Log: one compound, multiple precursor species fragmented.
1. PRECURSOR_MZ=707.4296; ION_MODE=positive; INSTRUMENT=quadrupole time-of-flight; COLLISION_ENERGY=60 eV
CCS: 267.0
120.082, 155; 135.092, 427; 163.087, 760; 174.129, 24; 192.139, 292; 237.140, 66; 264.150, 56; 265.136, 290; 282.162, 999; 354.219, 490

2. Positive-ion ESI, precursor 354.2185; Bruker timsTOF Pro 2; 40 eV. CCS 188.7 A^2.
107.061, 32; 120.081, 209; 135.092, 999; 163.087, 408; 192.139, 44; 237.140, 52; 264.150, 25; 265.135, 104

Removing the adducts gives 353.2112 from 707.4296 as [2M+H]+; 353.2112 from 354.2185 as [M+H]+.
1. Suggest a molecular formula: C21H27N3O2
2. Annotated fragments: from the [M+H]+ precursor, 265.135 C17H17N2O+, 192.139 C12H18NO+, 163.087 C9H11N2O+, 135.092 C8H11N2+, 120.081 C8H10N+
3. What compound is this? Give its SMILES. c1cccc(C2CN(C(=O)Cc3n[nH]c4c3CCCC4)C(C)(C)CO2)c1
4. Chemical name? 1-(5,5-dimethyl-2-phenylmorpholin-4-yl)-2-(4,5,6,7-tetrahydro-1H-indazol-3-yl)ethan-1-one
